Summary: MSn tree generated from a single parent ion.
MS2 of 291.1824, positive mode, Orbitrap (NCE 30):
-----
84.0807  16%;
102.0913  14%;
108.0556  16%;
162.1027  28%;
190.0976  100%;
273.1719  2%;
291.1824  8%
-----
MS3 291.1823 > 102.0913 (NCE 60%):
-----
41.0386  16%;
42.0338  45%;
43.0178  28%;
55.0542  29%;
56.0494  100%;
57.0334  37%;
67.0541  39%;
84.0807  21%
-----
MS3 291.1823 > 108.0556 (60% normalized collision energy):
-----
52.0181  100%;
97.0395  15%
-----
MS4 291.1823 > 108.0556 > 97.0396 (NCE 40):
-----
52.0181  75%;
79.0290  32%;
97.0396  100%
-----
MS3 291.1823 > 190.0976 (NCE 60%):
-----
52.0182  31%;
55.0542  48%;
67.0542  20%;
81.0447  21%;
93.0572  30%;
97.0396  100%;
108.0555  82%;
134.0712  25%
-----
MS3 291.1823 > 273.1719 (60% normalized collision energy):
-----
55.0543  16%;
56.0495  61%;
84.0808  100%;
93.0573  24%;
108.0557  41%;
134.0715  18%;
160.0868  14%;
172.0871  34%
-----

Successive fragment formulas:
C15H23N4O2+ -(C10H11N3O)-> C5H12NO+
C15H23N4O2+ -(C10H17NO2)-> C5H6N3+
C15H23N4O2+ -(C5H11NO)-> C10H12N3O+
C15H23N4O2+ -(H2O)-> C15H21N4O+
Which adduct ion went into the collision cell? [M+H]+
Assigned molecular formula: C15H22N4O2
Enter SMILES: O=C(C1CCN(c2cnccn2)CC1)N1CCCC1CO
